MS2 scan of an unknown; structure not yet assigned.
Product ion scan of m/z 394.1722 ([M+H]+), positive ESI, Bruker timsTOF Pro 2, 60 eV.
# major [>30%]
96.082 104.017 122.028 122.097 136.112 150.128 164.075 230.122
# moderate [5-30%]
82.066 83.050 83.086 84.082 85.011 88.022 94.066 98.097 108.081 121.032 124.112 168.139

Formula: C17H31NO5S2
Smiles: CC(C)C(C(=O)N1CCC(C)S(=O)(=O)CC1)S(=O)(=O)C1CCCCC1
